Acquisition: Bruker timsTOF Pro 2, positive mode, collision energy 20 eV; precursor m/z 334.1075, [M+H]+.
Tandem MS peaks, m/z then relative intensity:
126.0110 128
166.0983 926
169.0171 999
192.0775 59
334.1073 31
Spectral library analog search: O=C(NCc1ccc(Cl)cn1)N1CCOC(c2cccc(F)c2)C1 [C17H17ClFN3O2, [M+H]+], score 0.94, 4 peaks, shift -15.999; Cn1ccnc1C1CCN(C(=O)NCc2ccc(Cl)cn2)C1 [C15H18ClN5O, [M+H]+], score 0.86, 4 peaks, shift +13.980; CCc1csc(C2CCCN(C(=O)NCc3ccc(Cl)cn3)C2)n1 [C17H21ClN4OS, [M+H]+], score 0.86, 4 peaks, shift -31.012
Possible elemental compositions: C15H16ClN5O2 (+2.9 ppm), C14H16N5O3P (+3.4 ppm), C12H26Cl2NO3P (-7.5 ppm); 74 CHNOPSFCl formulas within 10 ppm
Anyone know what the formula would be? C15H16ClN5O2
Peak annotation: 192.0775 C9H10N3O2+, 169.0171 C7H6ClN2O+, 166.0983 C8H12N3O+, 126.0110 C6H5ClN+
Structure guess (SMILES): Cn1cnc2c(c1=O)CCN(C(=O)NCc1ccc(Cl)cn1)C2
